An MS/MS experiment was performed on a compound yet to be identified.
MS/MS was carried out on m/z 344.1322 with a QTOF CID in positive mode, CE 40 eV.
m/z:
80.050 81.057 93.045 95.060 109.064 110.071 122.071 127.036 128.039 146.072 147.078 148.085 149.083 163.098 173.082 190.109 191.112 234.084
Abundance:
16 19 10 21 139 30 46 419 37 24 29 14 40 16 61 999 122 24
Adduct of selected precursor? [M+H]+. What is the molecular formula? C17H15F2N5O. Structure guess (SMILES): Cc1ccc(-n2nc(C)cc2NC(=O)Cc2cc(F)ccc2F)nn1.
